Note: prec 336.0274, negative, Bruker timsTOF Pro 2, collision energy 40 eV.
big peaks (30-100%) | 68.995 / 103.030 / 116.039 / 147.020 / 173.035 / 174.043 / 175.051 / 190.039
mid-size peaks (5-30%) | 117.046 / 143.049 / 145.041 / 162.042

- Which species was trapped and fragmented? [M-H]-
- Key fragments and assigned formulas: 175.051 C9H7N2O2-; 174.043 C9H6N2O2-; 173.035 C9H5N2O2-; 117.046 C7H5N2-; 68.995 CF3-
- What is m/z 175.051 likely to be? C9H7N2O2-
- Molecular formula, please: C11H10F3N3O4S
- SMILES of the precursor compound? COC(=O)c1ccc2c(S(=O)(=O)NCC(F)(F)F)ncn2c1
